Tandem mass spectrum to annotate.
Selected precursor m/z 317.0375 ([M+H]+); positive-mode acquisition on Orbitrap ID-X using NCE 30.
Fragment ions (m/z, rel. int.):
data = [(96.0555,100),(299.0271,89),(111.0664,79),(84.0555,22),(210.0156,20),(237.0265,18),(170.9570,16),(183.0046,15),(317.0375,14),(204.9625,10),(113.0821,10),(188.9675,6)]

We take [M+H]+, so the intact neutral weighs 317.0375 - 1.0073 = 316.0302 Da.
Mass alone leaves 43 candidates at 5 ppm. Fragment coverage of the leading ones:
C8H12ClF2N4O3P -0.4 ppm, 91%
C10H12N4O4S2 +0.7 ppm, 100%
C9H12Cl2F2N4O2 -1.0 ppm, 87%
C9H10FN6O2PS -1.7 ppm, 100%
C10H10ClFN6OS -2.3 ppm, 94%
Tie-break: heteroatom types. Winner C10H12N4O4S2 (+0.7 ppm, RDBE 7); runner-up C9H10FN6O2PS needs more element kinds.
Fragment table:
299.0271 C10H11N4O3S2+, loss of water (H2O)
204.9625 C6H5O4S2+, loss of C4H8N4
170.9570 C6H3O2S2+, loss of C4H10N4O2
113.0821 C4H9N4+, loss of C6H4O4S2
111.0664 C4H7N4+, loss of C6H6O4S2
96.0555 C4H6N3+, loss of C6H7NO4S2
84.0555 C3H6N3+, loss of C7H7NO4S2
Substructures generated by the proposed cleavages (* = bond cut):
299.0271 *C(=O)c1scc(C)c1S(=O)(=O)NCc1nncn1C
204.9625 *S(=O)(=O)c1c(C)csc1C(=O)O
113.0821 *NCc1nncn1C
111.0664 *NCc1nncn1C
Candidate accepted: Cc1csc(C(=O)O)c1S(=O)(=O)NCc1nncn1C, C10H12N4O4S2.
